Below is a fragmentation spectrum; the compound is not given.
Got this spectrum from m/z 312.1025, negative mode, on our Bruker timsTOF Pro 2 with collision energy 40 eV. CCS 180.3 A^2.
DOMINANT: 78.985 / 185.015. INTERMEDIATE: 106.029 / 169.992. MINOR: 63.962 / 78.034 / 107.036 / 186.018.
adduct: [M-H]-
formula: C13H19N3O4S
smiles: CS(=O)(=O)Nc1ccc(OCCNC(=O)N2CCC2)cc1
name: N-[2-(4-methanesulfonamidophenoxy)ethyl]azetidine-1-carboxamide
